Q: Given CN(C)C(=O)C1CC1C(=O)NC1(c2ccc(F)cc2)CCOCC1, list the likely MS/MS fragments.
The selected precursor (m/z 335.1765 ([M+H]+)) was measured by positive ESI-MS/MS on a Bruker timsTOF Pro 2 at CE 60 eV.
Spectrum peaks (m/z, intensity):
m/z (Th), Relative intensity [%], ion
72.045, 39, C3H6NO+
101.039, 16, C8H5+
109.045, 100, C7H6F+
112.076, 20, C6H10NO+
121.045, 69, C8H6F+
135.061, 15, C9H8F+
140.071, 76, 
149.077, 23, C10H10F+
CCS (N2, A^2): 181.2
